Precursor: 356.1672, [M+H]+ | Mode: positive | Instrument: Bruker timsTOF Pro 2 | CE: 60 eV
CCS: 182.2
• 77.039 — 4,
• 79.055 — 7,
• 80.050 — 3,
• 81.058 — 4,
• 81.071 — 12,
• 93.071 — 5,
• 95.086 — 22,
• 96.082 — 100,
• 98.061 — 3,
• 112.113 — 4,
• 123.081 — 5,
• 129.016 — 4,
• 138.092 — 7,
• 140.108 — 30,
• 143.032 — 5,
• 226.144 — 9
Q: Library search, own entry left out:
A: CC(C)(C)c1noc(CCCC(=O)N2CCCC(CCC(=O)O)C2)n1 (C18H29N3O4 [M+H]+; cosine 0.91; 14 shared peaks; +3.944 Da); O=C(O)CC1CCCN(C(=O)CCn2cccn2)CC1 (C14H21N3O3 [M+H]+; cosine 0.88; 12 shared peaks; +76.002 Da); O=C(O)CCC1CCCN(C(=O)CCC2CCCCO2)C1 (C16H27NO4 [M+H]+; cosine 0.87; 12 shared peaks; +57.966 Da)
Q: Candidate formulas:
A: C13H29N3O4S2 (-0.1 ppm), C18H23F2NO4 (+1.2 ppm), C14H19F2N7O2 (+8.7 ppm); 52 CHNOPSFCl formulas within 10 ppm
Q: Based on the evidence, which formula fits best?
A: C18H23F2NO4
Q: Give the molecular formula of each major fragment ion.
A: 140.108 C8H14NO+; 96.082 C6H10N+; 95.086 C7H11+
Q: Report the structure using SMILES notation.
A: O=C(O)CCC1CCCN(C(=O)CCCOc2ccc(F)cc2F)C1
